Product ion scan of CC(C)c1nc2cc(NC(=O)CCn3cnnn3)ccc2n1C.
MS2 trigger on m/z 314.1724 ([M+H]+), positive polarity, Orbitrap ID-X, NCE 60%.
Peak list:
mz = { 148.087, 173.095, 174.103, 175.110, 188.118, 189.126, 190.134, 228.113 };
intensity = { 34, 19, 26, 42, 100, 19, 55, 25 };
ion = ["C8H10N3+", "C10H11N3+", "C10H12N3+", "C10H13N3+", "C11H14N3+", "C11H15N3+", "C11H16N3+", "C13H14N3O+"]
